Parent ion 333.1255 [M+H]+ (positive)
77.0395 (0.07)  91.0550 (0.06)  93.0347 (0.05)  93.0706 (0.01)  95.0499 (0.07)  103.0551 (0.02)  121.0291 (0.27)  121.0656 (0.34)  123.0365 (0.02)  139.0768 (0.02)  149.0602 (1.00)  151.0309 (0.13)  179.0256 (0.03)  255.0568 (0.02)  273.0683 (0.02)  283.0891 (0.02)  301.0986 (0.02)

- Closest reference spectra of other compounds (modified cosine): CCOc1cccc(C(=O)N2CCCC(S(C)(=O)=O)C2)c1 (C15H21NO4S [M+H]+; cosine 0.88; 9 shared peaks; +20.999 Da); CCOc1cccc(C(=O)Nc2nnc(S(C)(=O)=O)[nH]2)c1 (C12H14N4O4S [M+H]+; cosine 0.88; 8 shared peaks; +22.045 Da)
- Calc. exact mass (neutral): 332.1172
- Write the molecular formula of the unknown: C17H17FN2O4
- Best-matching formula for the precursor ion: C17H18FN2O4+
- Can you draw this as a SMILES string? CCOc1cccc(C(=O)Nc2ccc(F)c(NC(=O)OC)c2)c1
- Which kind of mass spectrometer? Bruker timsTOF Pro 2
- CE: 40 eV
- CCS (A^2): 182.6
